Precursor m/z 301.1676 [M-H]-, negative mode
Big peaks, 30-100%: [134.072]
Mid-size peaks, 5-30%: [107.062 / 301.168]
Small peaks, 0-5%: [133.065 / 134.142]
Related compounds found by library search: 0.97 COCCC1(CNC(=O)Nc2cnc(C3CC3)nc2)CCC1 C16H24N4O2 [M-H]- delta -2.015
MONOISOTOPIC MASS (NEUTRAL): 302.1743
Identify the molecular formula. C16H22N4O2
Main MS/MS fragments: 134.072 C7H8N3-, 107.062 C6H7N2-
What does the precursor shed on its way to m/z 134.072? C9H13NO2
Structure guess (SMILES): O=C(Nc1cnc(C2CC2)nc1)NC1CCOC(C2CC2)C1
Putative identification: 3-(2-cyclopropyloxan-4-yl)-1-(2-cyclopropylpyrimidin-5-yl)urea
Instrument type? Bruker timsTOF Pro 2
Energy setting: stepped 20/40/60 eV
CCS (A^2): 185.2
